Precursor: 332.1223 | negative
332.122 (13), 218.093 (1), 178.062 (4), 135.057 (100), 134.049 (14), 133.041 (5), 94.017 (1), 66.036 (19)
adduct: [M-H]-
candidate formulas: C11H25ClFN3O3S (+2.0 ppm), C17H17F2N3O2 (+2.1 ppm), C9H24FN5O3S2 (-2.7 ppm), C16H22ClF2NO2 (-3.4 ppm), C12H23F3NO4P (-6.3 ppm); 53 CHNOPSFCl formulas within 10 ppm
formula: C17H17F2N3O2
fragments: 178.062 C8H8N3O2-, 135.057 C7H7N2O-, 134.049 C7H6N2O-, 133.041 C7H5N2O-
rdbe: 10
groups: amide, benzene ring, pyrimidine, aryl fluoride
smiles: CC(C)(NC(=O)c1cc(=O)[nH]c(C2CC2)n1)c1ccc(F)c(F)c1
instrument: Bruker timsTOF Pro 2
collision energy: 40 eV
ccs: 184.2
